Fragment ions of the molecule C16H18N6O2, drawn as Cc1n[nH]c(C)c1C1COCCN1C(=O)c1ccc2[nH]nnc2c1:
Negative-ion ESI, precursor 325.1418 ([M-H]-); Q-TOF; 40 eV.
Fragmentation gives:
115.0302[2]
117.0336[7]
131.0484[3]
137.0721[4]
143.0368[11]
157.0528[58]
187.0636[100]
CCS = 180.7
